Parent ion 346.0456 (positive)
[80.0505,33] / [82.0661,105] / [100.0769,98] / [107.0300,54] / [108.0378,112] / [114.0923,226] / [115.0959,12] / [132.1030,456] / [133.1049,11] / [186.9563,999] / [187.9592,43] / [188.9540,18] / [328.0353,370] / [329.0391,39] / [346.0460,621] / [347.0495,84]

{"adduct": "[M+H]+", "neutral_mass": "345.0376", "formula": "C14H17BrFNO3", "smiles": "COC1CC(CO)N(C(=O)Cc2ccc(F)cc2Br)C1", "instrument": "Bruker timsTOF Pro 2", "collision_energy": "20/40/60 eV combined", "ccs": "164.9"}
